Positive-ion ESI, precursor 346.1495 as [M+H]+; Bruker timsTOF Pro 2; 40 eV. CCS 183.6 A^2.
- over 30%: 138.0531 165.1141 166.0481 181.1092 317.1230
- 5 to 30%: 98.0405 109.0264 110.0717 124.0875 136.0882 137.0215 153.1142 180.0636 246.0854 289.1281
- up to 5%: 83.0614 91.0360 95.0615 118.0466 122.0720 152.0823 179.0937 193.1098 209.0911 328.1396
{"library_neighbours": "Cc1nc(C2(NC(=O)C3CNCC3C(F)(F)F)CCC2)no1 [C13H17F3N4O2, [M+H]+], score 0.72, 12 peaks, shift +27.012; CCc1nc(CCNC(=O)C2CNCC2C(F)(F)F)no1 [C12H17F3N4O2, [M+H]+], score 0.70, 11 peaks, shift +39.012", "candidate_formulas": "C9H24FN7O2S2 (+1.5 ppm), C14H18F3N5O2 (+2.8 ppm), C17H17F2N5O (+6.1 ppm); 57 CHNOPSFCl formulas within 10 ppm", "formula": "C14H18F3N5O2", "groups": "amide, lactam, secondary amine, piperazine, pyrrolidine, pyrazole, trifluoromethyl", "smiles": "Cn1cc(N2CCN(C(=O)C3CNCC3C(F)(F)F)CC2=O)cn1"}
